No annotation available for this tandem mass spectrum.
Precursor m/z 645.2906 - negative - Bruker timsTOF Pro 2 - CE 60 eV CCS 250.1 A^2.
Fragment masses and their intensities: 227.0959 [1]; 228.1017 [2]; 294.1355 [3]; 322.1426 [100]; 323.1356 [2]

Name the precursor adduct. [2M-H]-. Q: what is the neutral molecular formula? C16H17N7O. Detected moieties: amide, benzene ring, piperidine. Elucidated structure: O=C(c1ccc2[nH]nnc2c1)N1CCC(Nc2cccnn2)CC1.
